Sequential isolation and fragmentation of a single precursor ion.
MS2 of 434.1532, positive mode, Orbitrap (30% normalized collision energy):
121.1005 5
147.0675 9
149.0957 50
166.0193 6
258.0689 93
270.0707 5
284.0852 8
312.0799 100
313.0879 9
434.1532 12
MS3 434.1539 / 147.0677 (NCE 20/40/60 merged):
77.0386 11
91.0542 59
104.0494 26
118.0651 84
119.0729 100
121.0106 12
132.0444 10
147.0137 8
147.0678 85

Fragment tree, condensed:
C24H24N3O3S+, minus C15H15N2O2S gives C9H9NO+
1. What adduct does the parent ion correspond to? [M+H]+
2. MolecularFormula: C24H23N3O3S
3. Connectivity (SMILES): Cc1cc(=O)n2c(-c3ccc(NC(=O)C(C)Oc4cc(C)ccc4C)cc3)csc2n1
